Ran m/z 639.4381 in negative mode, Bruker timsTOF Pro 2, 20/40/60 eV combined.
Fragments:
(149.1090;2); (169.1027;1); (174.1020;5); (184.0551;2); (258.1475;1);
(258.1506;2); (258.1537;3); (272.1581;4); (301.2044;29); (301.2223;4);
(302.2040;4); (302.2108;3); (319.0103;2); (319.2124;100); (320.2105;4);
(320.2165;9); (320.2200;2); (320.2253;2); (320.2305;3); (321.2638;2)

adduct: [2M-H]-
formula: C17H28N4O2
groups: amide; pyrazole
smiles: C1(c2cc(C(=O)NC(CC)(C(N)=O)C(C)C)[nH]n2)CCCCC1
